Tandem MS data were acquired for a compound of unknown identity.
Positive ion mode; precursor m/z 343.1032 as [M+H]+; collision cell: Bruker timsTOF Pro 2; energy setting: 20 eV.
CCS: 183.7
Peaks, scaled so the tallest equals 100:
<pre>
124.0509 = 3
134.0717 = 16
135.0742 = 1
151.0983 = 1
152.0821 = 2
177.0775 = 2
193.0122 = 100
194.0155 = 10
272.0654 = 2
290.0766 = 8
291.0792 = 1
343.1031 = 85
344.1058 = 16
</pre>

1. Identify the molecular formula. C17H15FN4OS
2. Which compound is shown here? N-[1-(2-cyanoethyl)-3-methyl-1H-pyrazol-5-yl]-5-fluoro-3-methyl-1-benzothiophene-2-carboxamide
3. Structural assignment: Cc1cc(NC(=O)c2sc3ccc(F)cc3c2C)n(CCC#N)n1
